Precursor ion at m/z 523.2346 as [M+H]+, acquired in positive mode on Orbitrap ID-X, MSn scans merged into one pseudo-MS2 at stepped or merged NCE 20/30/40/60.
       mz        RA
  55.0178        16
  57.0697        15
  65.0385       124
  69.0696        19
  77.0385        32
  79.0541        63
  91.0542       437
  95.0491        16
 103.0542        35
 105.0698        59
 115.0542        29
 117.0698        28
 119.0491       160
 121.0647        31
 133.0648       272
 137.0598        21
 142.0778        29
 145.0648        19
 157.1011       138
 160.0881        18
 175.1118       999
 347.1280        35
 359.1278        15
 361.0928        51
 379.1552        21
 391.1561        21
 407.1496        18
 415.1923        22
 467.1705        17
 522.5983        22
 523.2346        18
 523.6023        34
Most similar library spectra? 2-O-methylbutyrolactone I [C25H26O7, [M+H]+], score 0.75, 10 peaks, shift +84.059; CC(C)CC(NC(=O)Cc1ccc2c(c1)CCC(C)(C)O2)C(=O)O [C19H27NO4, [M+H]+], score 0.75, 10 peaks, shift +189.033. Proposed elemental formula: C30H34O8. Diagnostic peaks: 91.0542 = benzyl/tropylium; 77.0385 = phenyl. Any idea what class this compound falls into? Benzenoids > Phenols > Benzenediols. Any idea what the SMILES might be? COC(=O)C1(Cc2ccc(O)c(CC=C(C)C)c2)OC(=O)C(OC)=C1c1cc(O)c(O)c(CC=C(C)C)c1.
